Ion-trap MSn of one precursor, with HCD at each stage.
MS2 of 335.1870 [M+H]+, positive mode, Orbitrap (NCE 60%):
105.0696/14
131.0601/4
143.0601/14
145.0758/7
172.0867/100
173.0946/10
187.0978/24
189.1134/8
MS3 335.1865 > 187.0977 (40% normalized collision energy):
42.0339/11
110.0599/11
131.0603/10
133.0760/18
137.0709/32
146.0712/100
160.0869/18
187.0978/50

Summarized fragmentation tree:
C20H23N4O+ -(C10H12O)-> C10H11N4+
Deduce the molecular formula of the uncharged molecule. C20H22N4O
Structural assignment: Cc1ccccc1CCC(=O)NCc1ccc(-c2cnn(C)c2)nc1
